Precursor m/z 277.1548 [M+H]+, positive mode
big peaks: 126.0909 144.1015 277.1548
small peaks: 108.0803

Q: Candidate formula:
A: C15H20N2O3
Q: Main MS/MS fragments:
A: 144.1015 C7H14NO2+, 126.0909 C7H12NO+
Q: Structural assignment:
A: Cc1cccc(NC(=O)N2CCCC(CC(=O)O)C2)c1
Q: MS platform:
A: Orbitrap ID-X
Q: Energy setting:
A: 15% (normalized)
